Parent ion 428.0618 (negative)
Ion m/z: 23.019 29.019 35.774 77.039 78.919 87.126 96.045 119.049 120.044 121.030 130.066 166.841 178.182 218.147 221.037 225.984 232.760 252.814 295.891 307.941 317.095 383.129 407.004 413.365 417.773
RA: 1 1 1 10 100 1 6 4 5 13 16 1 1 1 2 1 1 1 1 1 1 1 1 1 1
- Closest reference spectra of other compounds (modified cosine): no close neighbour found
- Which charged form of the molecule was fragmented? [M-H]-
- Empirical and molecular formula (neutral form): C20H20BrN3O3
- Main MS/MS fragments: 130.066 C9H8N-; 120.044 C7H6NO-; 96.045 C5H6NO-; 78.919 Br-; 77.039 C6H5-
- Which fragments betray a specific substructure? 78.919 = bromide
- Proposed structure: O=C(C(C)NC(=O)c1ccccc1)N1CCNC(=O)C1c1ccc(Br)cc1
- Instrument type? Bruker timsTOF Pro 2
- Collision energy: 60 eV
- CCS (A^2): 197.2
